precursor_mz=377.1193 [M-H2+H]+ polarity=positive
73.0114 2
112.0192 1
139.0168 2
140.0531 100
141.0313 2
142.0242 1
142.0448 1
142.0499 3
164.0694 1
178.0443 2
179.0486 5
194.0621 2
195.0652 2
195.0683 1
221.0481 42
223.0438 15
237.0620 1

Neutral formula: C18H23ClN4OS
In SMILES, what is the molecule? Cc1csc(C(C)(C)NC(=O)NC2CCN(c3ccc(Cl)cc3)C2)n1
Instrument: Bruker timsTOF Pro 2
Collision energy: 40 eV
CCS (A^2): 181.0
